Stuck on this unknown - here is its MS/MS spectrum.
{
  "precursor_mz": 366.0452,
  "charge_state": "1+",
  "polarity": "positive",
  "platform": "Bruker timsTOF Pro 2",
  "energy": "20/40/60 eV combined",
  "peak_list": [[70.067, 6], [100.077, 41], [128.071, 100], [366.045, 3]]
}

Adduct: [M+H]+
Neutral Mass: 365.0375
Precursor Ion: C15H17BrN3O3+
Fragments: 128.071 C6H10NO2+, 100.077 C5H10NO+, 70.067 C4H8N+
Diagnostic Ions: 70.067 = pyrrolinium (proline/pyrrolidine immonium)
Formula: C15H16BrN3O3
Rdbe: 9
Groups: carboxylic acid; tertiary amine; benzene ring; pyrrolidine; aryl bromide
Smiles: O=C(O)C1CCCN1Cc1nc(Cc2cccc(Br)c2)no1
